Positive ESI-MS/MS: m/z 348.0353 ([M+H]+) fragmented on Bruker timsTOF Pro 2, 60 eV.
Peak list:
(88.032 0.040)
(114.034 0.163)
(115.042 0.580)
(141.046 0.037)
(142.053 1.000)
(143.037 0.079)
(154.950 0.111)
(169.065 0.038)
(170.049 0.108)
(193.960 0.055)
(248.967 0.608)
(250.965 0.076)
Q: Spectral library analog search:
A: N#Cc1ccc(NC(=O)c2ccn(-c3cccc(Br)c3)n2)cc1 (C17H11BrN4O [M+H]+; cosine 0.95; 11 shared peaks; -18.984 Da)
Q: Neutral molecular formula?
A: C15H14BrN3O2
Q: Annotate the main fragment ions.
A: 248.967 C10H6BrN2O+; 170.049 C10H6N2O+; 154.950 C6H4Br+; 142.053 C9H6N2+; 141.046 C9H5N2+
Q: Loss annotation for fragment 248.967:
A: C5H9NO
Q: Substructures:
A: amide; benzene ring; pyrazole; aryl bromide
Q: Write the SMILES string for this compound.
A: O=C(c1ccn(-c2cccc(Br)c2)n1)N1CCC12COC2
